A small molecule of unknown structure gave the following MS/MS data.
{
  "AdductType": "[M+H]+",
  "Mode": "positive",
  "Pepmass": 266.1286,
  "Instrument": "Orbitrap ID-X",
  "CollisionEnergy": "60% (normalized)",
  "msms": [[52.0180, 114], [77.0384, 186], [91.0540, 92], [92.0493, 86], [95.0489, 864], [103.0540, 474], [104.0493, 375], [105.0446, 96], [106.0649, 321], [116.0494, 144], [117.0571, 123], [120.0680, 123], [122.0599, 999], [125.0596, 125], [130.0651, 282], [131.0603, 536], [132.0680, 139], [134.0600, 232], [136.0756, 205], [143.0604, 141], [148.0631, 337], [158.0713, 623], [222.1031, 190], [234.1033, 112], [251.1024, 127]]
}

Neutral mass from [M+H]+: 266.1286 - 1.0073 = 265.1213 Da.
5 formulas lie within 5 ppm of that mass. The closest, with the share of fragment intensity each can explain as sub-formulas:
C16H15N3O -0.7 ppm, 96%
C8H19N5O3S +1.7 ppm, 18%
C8H17ClFN7 -1.8 ppm, 33%
C11H15F4N3 +4.2 ppm, 16%
Note: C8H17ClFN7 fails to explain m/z 95.0489, but C16H15N3O accounts for it as C6H7O+.
Result: C16H15N3O explains the most MS/MS signal at -0.7 ppm, RDBE 11.
So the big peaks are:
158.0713 C9H8N3+, loss of C7H8O
122.0599 C7H8NO+, loss of C9H8N2
106.0649 C7H8N+, loss of C9H8N2O
104.0493 C7H6N+, loss of C9H10N2O
95.0489 C6H7O+, loss of C10H9N3
Candidate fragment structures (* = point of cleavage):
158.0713 *Nc1ccn(-c2ccccc2)n1
122.0599 *Nc1ccc(OC)cc1
95.0489 *Oc1ccc(*)cc1
Result: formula C16H15N3O, SMILES n1c(Nc2ccc(OC)cc2)ccn1-c1ccccc1
